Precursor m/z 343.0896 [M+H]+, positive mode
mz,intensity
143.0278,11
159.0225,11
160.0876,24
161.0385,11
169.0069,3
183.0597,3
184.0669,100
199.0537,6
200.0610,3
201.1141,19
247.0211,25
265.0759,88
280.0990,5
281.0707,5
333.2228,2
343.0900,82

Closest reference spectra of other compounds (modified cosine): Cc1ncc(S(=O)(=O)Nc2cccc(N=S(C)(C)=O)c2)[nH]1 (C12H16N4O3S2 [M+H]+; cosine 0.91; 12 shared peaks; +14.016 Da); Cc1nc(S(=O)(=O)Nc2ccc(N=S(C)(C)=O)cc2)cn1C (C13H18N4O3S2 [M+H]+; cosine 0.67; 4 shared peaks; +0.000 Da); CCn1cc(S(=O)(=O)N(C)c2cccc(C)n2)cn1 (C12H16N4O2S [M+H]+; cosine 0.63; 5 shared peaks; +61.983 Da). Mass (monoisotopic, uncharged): 342.0820. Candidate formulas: C14H24Cl2O3S (0.0 ppm), C13H18N4O3S2 (+0.9 ppm), C8H18F3N2O7P (+5.7 ppm), C19H19O2PS (-5.9 ppm), C14H8F2N8O (+10.0 ppm); 106 CHNOPSFCl formulas within 10 ppm. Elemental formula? C13H18N4O3S2. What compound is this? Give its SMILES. Cc1nc(S(=O)(=O)Nc2cccc(N=S(C)(C)=O)c2)cn1C. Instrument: Bruker timsTOF Pro 2. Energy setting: 20 eV. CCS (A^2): 172.1.
